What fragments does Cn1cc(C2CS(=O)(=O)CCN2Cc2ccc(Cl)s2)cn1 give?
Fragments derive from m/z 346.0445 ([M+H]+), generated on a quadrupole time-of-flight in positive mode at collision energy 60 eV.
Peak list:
1) 130.9723 100.0 = C5H4ClS+
2) 87.0006 10.7
3) 78.9416 6.6
4) 94.9955 5.5 = C5H3S+
5) 83.0615 3.8 = C4H7N2+
6) 96.0034 3.4 = C5H4S+
7) 68.9804 2.1
